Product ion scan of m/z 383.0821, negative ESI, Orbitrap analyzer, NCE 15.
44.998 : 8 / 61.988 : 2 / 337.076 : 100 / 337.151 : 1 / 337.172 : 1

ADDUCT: [M+HCOO]-
CANDIDATE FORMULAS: C17H14N4O2S (+0.4 ppm), C14H21ClFO4P (-3.3 ppm), C13H20Cl2F4O (+3.4 ppm), C15H19N2O3PS (-4.4 ppm); 48 CHNOPSFCl formulas within 5 ppm
FORMULA: C17H14N4O2S
PRECURSOR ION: C18H15N4O4S-
FRAGMENTS: 337.076 C17H13N4O2S-
NEUTRAL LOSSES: CH2O2 (formic acid from the adduct) to 337.076
SMILES: Cn1nccc1-c1ccc(CNC(=O)c2ccc3ncsc3c2)o1
